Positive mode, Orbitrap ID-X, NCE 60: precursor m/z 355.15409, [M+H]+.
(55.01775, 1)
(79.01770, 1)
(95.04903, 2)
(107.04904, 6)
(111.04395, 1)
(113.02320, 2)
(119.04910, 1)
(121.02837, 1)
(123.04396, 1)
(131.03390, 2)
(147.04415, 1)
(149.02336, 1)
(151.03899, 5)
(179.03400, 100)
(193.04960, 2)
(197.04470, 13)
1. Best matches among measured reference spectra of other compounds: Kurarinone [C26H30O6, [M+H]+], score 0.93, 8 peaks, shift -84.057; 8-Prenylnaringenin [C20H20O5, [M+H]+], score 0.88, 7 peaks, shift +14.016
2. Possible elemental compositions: C21H22O5 (+0.3 ppm), C12H24F2N6S2 (-1.1 ppm), C16H23ClN4O3 (+2.7 ppm), C14H25ClF2N4S (+3.3 ppm), C22H18N4O (-3.5 ppm); 32 CHNOPSFCl formulas within 5 ppm
3. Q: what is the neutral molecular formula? C21H22O5
4. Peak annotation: 179.03400 C9H7O4+, 151.03899 C8H7O3+, 107.04904 C7H7O+
5. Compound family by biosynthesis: Shikimates and Phenylpropanoids; Flavonoids
6. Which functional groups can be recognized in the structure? ketone; phenol; methoxy; benzene ring; prenyl
7. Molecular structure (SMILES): COc1cc(O)c(CC=C(C)C)c2c1C(=O)CC(c1ccc(O)cc1)O2
8. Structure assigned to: Isoxanthohumol(Sophora)
9. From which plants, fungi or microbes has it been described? Humulus lupulus, Sophora flavescens, Megaselia flavescens
